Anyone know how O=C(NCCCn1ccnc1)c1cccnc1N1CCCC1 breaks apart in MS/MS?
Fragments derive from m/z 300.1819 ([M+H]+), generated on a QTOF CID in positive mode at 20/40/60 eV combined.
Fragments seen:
232.145:100[C13H18N3O+] 157.076:86[C10H9N2+] 175.087:52[C10H11N2O+] 300.182:25[C16H22N5O+] 156.068:22[C10H8N2+] 130.065:16[C9H8N+] 159.091:6[C10H11N2+] 128.050:5[C9H6N+] 173.095:4 155.061:4[C10H7N2+] 78.034:4[C5H4N+]
CCS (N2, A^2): 165.2
